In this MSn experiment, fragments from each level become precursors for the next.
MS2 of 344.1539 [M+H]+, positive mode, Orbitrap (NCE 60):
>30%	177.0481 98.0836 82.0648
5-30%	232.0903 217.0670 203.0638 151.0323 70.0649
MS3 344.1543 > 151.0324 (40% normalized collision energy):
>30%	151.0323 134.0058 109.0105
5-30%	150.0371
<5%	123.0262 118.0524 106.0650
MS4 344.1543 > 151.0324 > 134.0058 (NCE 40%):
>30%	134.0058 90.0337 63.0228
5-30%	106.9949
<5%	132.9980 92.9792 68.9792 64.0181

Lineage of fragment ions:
C17H22N5OS+ -(C10H15N3O)-> C7H7N2S+ -(H3N)-> C7H4NS+
Q: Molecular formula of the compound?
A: C17H21N5OS
Q: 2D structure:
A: CC(C)c1noc(CN2CCN(c3nsc4ccccc34)CC2)n1
Q: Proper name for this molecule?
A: 3-(4-{[3-(propan-2-yl)-1,2,4-oxadiazol-5-yl]methyl}piperazin-1-yl)-1,2-benzothiazole
